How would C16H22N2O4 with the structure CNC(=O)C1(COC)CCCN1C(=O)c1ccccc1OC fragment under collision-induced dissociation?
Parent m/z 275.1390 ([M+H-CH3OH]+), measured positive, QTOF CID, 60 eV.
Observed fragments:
135.0446 (48, C8H7O2+), 120.0209 (6, C7H4O2+), 105.0354 (2, C7H5O+), 92.0256 (44, C6H4O+), 79.0543 (7, C6H7+), 77.0387 (100, C6H5+)
Collision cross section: 158.6
